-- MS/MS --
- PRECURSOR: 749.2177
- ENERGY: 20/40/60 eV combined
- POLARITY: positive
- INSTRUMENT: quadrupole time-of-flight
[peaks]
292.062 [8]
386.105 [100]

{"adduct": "[2M+Na]+", "neutral_mass": "363.1140", "formula": "C18H21NO5S", "smiles": "c1(CN(C(=O)c2ccccc2OC)C2CCS(=O)(=O)C2)ccc(C)o1"}
